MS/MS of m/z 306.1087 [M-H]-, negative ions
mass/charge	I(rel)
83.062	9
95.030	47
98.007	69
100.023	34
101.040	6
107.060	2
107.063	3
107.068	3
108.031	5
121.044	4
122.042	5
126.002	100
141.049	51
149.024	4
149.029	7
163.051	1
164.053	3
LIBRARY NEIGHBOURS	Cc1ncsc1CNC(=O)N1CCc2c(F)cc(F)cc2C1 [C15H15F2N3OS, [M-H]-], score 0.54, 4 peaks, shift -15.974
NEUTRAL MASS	307.1155
FORMULA	C15H18FN3OS
PRECURSOR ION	C15H17FN3OS-
FRAGMENTS	149.029 C8H4FNO-; 141.049 C6H9N2S-; 122.042 C7H5FN-; 101.040 C8H5-; 100.023 C4H6NS-; 98.007 C4H4NS-; 95.030 C6H4F-; 83.062 C4H7N2-
RDBE	8
GROUPS	urea; benzene ring; thiazole; aryl fluoride
SMILES	Cc1ncc(C(C)NC(=O)NC(C)c2ccc(F)cc2)s1
INSTRUMENT	Bruker timsTOF Pro 2
COLLISION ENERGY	40 eV
CCS	174.8
